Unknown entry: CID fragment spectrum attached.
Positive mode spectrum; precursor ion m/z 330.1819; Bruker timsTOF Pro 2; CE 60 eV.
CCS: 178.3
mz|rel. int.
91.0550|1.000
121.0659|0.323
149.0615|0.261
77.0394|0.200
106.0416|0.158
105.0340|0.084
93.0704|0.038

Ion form [M+H]+; neutral M computed as 330.1819 - 1.0073 = 329.1746.
Of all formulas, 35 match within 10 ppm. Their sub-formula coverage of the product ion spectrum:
C11H23N9OS 0.0 ppm, 100%
C15H24FN3O4 -1.4 ppm, 100%
C18H23N3O3 +2.1 ppm, 100%
Tie-break: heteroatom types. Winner C18H23N3O3 (+2.1 ppm, RDBE 9); runner-up C11H23N9OS needs more element kinds.
Fragment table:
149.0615 C9H9O2+, loss of C9H15N3O
121.0659 C8H9O+, loss of C10H15N3O2
105.0340 C7H5O+, loss of C11H19N3O2; benzoyl
93.0704 C7H9+, loss of C11H15N3O3
91.0550 C7H7+, loss of C11H17N3O3
77.0394 C6H5+, loss of C12H19N3O3; phenyl
Proposed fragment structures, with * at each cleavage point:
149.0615 *C(=O)c1ccc(C)c(OC)c1
121.0659 *c1ccc(C)c(OC)c1
93.0704 *c1ccc(C)c(*)c1
91.0550 *c1ccc(C)c(*)c1
Best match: COc1cc(C(=O)NC2CCC(Cc3nnc(C)o3)C2)ccc1C [C18H23N3O3]
